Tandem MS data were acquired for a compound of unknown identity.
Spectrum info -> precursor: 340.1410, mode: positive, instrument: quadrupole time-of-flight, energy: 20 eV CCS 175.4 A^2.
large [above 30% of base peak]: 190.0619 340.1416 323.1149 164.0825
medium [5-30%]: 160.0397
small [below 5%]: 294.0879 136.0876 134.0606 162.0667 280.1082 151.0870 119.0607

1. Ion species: [M+H]+
2. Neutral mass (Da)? 339.1331
3. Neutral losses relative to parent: H3N (ammonia) to 323.1149
4. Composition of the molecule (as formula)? C17H17N5O3
5. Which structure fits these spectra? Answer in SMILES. Cn1nc(-c2ccco2)cc1NC(=O)NCc1cccc(C(N)=O)c1
